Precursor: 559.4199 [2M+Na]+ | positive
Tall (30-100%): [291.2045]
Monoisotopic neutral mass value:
268.2151
Molecular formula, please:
C15H28N2O2
Label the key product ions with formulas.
291.2045 C15H28N2NaO2+
Instrument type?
Bruker timsTOF Pro 2
CE:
40 eV
Collision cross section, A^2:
251.1
